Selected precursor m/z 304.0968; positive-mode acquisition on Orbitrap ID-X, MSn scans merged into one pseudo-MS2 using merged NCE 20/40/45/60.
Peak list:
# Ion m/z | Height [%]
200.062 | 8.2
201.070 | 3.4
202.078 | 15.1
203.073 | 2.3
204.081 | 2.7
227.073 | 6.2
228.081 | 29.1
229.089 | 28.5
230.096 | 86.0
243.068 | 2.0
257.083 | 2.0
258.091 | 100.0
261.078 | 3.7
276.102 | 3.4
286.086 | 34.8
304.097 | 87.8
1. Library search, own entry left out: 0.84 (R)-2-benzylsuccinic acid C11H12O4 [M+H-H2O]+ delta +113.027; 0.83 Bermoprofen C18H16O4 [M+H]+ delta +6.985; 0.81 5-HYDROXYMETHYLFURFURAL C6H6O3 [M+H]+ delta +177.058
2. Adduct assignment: [M+H]+
3. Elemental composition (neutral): C19H13NO3
4. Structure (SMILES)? Cc1ccc2cc(-c3nc4ccccc4cc3C(=O)O)oc2c1
